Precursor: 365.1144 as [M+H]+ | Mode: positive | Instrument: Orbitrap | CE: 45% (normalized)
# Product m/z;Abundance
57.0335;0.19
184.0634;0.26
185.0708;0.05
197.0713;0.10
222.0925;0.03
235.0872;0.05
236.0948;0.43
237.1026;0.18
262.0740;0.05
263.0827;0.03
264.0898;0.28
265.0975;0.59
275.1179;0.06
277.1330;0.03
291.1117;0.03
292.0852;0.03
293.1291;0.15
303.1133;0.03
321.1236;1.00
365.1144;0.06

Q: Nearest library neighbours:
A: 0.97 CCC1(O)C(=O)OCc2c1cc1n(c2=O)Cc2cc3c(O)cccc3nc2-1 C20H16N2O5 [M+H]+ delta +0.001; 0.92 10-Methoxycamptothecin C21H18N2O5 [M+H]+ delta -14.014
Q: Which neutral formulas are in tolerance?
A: C10H17FN8O4S (-1.7 ppm), C14H18F2N2O7 (-3.0 ppm), C20H16N2O5 (+3.3 ppm), C12H27Cl2N2O4P (-3.9 ppm), C20H25ClS2 (-4.1 ppm); 65 CHNOPSFCl formulas within 5 ppm
Q: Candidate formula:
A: C20H16N2O5
Q: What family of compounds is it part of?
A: Alkaloids and derivatives > Camptothecins
Q: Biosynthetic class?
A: Alkaloids / Tryptophan alkaloids
Q: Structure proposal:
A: CCC1(O)C(=O)OCc2c1cc1n(c2=O)Cc2cc3cc(O)ccc3nc2-1
Q: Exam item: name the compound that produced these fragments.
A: 10-Hydroxycamptothecin
